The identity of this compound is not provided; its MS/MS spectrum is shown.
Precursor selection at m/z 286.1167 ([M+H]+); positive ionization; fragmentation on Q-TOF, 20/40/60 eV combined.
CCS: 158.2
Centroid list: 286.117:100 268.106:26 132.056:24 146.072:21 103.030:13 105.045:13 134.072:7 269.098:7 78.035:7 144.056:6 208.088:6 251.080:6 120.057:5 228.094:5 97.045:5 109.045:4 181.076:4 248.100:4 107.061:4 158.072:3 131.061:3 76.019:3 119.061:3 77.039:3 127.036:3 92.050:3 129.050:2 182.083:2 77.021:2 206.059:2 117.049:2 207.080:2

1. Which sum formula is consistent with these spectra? C13H14F3N3O
2. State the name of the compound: 2-[4-hydroxy-4-(trifluoromethyl)azepan-1-yl]pyridine-3-carbonitrile
3. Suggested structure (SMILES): FC(F)(F)C1(O)CCCN(c2ncccc2C#N)CC1
